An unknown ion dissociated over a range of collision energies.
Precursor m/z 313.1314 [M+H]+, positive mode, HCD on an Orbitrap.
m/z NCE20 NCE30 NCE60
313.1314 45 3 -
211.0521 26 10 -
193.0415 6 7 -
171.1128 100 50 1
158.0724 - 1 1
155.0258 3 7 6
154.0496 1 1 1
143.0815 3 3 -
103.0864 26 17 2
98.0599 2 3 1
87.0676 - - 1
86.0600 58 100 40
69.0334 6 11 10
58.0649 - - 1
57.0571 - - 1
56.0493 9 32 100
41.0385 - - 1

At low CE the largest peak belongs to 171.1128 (C8H15N2O2+); by high CE, 56.0493 (C3H6N+) is largest.
Molecular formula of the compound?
C15H21ClN2O3
Resolved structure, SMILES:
Cc1cc(Cl)ccc1OCCCC(=O)NN1CCOCC1
